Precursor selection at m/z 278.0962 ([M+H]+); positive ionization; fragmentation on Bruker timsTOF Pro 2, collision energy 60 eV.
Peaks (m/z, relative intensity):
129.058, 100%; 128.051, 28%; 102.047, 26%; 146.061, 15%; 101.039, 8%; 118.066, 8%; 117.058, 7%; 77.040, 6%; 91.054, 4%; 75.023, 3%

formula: C13H15N3O2S
groups: primary amine; sulfonamide; benzene ring; pyridine; pyrrolidine
smiles: NC1CCN(S(=O)(=O)c2cccc3cnccc23)C1
